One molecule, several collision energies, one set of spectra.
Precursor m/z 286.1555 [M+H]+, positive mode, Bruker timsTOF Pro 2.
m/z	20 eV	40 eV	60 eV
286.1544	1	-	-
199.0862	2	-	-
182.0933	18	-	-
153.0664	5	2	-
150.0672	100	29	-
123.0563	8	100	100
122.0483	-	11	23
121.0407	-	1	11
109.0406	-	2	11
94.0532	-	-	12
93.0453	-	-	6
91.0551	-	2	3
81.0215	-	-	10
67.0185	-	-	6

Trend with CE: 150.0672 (C7H8N3O+) dominant early, 123.0563 (C6H7N2O+) dominant late.
{"formula": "C16H19N3O2", "smiles": "COCc1nn(C)cc1C(=O)N1CCC1c1ccccc1"}
